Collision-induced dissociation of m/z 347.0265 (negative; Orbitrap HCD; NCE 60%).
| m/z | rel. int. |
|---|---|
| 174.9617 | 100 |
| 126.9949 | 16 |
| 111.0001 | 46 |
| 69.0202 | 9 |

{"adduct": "[M-H]-", "candidate_formulas": "C16H13ClN2O3S (+0.7 ppm), C9H13ClN8OS2 (-1.3 ppm), C12H11F3N4OS2 (+3.3 ppm), C14H18ClO4PS (-4.1 ppm), C10H13F4N2O3PS (+4.9 ppm); 69 CHNOPSFCl formulas within 5 ppm", "formula": "C16H13ClN2O3S", "fragments": "111.0001 C6H4Cl-", "groups": "sulfone, benzene ring, aryl chloride", "smiles": "c1cccc(C)c1-c1noc(CS(=O)(=O)c2ccc(Cl)cc2)n1"}
